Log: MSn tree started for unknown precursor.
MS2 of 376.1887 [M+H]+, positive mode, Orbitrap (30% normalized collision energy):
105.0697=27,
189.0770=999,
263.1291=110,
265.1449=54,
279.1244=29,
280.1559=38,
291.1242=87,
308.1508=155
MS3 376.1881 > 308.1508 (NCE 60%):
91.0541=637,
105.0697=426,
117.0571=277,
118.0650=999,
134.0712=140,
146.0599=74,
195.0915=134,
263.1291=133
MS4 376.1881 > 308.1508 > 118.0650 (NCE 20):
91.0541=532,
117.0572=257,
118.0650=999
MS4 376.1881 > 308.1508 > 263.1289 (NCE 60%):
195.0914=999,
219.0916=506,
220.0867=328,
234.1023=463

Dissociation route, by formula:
C20H22N7O+ -(C3H4N2)-> C17H18N5O+ -(C9H10N4O)-> C8H8N+
C20H22N7O+ -(C3H4N2)-> C17H18N5O+ -(CH3NO)-> C16H15N4+
formula	C20H21N7O
smiles	Cn1cc(-c2nn(C)cc2C(=O)NCc2cccc(Cn3cccn3)c2)cn1
